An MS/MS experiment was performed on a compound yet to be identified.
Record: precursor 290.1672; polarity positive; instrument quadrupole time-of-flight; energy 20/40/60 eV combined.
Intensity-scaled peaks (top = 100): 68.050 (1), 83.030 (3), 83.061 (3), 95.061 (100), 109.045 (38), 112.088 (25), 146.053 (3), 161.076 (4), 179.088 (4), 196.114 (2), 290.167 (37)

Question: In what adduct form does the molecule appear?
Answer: [M+H]+
Question: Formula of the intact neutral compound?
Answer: C16H20FN3O
Question: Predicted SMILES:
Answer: c1ccc(CC(C)CC(=O)NCc2nc(C)c[nH]2)cc1F
